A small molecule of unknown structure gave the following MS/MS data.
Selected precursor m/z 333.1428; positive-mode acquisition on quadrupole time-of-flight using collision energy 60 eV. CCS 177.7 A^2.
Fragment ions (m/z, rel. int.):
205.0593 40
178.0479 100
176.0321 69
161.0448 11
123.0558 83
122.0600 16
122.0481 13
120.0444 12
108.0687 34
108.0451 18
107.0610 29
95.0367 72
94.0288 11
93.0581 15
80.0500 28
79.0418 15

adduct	[M+H]+
formula	C15H19F3N2O3
name	(2S,3S)-2-methyl-N-{[3-(2,2,2-trifluoroethoxy)pyridin-4-yl]methyl}oxane-3-carboxamide
smiles	CC1OCCCC1C(=O)NCc1ccncc1OCC(F)(F)F
